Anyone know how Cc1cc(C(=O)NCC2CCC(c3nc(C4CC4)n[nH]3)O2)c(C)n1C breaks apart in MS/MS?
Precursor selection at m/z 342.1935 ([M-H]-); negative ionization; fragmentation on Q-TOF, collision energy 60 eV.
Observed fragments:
```
66.036 -> 5 <C4H4N->
107.050 -> 2 <C7H7O->
108.056 -> 5 <C5H6N3->
121.063 -> 6
122.073 -> 4 <C6H8N3->
134.075 -> 2
147.081 -> 20
148.087 -> 100 <C8H10N3->
```
CCS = 188.9
